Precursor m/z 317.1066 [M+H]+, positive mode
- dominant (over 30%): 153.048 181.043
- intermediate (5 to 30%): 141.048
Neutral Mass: 316.0994
Formula: C15H16N4O2S
Groups: amide, phenol, thioether, benzene ring, pyrimidine
Smiles: Cc1cc(C)nc(SCC(=O)NN=Cc2cccc(O)c2)n1
Instrument: Orbitrap ID-X
Collision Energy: NCE 30
